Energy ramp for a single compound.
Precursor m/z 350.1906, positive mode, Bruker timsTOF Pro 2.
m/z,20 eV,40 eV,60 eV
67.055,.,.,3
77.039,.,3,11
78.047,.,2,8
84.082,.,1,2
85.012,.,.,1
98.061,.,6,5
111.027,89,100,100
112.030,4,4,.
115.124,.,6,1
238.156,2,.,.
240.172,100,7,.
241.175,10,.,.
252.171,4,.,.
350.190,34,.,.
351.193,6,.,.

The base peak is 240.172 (C12H22N3O2+) when the collision energy is low and 111.027 (C6H7S+) when it is high.
In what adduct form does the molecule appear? [M+H]+. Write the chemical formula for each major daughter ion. 240.172 C12H22N3O2+, 111.027 C6H7S+, 77.039 C6H5+. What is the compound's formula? C18H27N3O2S. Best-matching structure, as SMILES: Cc1ccc(CN2CCC(CN(C)C(=O)C3CCCC(=O)N3)C2)s1.
